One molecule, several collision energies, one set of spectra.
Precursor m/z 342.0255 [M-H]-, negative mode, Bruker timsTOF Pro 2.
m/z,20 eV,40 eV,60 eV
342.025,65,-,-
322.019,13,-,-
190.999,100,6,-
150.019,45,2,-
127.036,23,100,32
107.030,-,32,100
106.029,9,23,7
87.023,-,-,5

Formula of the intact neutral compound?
C14H11F2NO5S
Canonical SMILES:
Cc1cc(S(=O)(=O)Nc2ccc(C(=O)O)cc2O)c(F)cc1F
